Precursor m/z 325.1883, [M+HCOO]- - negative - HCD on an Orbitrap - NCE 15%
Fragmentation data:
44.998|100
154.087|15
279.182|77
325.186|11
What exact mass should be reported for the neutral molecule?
280.1899
Formula, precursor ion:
C15H25N4O4-
Top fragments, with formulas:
279.182 C14H23N4O2-, 154.087 C8H12NO2-
What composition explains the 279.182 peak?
C14H23N4O2-
What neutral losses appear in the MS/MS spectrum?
CH2O2 (formic acid from the adduct) to 279.182
Assigned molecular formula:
C14H24N4O2
Double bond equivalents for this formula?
5
Which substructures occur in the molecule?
alcohol, urea, pyrazole
Structural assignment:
CCc1nn(C)cc1NC(=O)NCC1(O)CCCCC1
